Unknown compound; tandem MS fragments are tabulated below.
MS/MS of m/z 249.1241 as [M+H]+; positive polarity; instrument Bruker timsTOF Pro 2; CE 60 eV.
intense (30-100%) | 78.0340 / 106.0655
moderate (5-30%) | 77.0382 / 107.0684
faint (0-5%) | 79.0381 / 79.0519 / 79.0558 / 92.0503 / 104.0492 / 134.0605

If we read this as [M+H]+, the neutral should be 249.1241 - 1.0073 = 248.1168 Da.
Candidates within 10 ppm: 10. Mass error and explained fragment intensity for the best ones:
C13H16N2O3 +2.9 ppm, 100%
C11H18F2N2S +3.8 ppm, 96%
C7H17N6O2P +7.1 ppm, 99%
Result: C13H16N2O3 (+2.9 ppm, RDBE 7). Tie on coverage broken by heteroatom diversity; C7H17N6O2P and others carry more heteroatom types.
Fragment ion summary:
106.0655 C7H8N+, loss of C6H9NO3
78.0340 C5H4N+, loss of C8H13NO3
77.0382 C6H5+, loss of C7H12N2O3
Annotated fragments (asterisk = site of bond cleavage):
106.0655 *CCc1ccccn1
78.0340 *c1ccccn1
Candidate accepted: c1ccc(CCC(=O)N2CCCC2C(=O)O)nc1, C13H16N2O3.
